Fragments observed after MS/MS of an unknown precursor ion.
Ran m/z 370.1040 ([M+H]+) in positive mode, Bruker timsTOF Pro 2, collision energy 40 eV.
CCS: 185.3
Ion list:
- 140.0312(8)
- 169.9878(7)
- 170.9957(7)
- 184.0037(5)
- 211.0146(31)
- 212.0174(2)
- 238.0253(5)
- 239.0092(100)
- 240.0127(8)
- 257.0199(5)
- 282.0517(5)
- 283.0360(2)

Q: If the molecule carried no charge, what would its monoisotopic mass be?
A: 369.0959
Q: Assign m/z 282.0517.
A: C12H10F2N3OS+
Q: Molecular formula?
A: C16H17F2N3O3S
Q: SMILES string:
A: COCC1CN(C(=O)c2csc(Nc3cc(F)cc(F)c3)n2)CCO1
